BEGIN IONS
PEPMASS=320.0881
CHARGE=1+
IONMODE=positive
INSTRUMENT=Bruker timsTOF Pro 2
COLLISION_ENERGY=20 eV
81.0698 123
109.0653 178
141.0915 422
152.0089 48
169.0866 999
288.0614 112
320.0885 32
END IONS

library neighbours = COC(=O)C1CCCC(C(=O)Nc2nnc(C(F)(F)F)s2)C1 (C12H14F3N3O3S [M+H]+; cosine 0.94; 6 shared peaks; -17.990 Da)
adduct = [M+H]+
neutral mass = 319.0802
candidate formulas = C14H13N3O6 (+1.2 ppm), C12H15F2N3O3S (+1.9 ppm), C8H14FN9S2 (+3.3 ppm), C14H16ClF2NO3 (+6.7 ppm), C10H19ClFNO7 (-8.1 ppm); 66 CHNOPSFCl formulas within 10 ppm
formula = C12H15F2N3O3S
fragments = 288.0614 C11H12F2N3O2S+, 169.0866 C9H13O3+, 152.0089 C3H4F2N3S+, 141.0915 C8H13O2+, 109.0653 C7H9O+, 81.0698 C6H9+
smiles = COC(=O)C1CCCC(C(=O)Nc2nnc(C(F)F)s2)C1
name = methyl 3-{[5-(difluoromethyl)-1,3,4-thiadiazol-2-yl]carbamoyl}cyclohexane-1-carboxylate
